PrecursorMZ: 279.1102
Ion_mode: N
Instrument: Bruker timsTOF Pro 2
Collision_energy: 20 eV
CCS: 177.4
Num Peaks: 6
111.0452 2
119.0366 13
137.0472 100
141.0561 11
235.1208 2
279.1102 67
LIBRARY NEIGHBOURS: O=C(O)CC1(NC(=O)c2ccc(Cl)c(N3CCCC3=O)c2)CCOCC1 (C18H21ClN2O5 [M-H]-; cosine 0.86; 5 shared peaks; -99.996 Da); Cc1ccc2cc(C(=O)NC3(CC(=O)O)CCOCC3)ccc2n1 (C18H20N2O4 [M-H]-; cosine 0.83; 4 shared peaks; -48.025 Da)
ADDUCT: [M-H]-
NEUTRAL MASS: 280.1172
FORMULA: C12H16N4O4
SMILES: Nc1nccnc1C(=O)NC1(CC(=O)O)CCOCC1
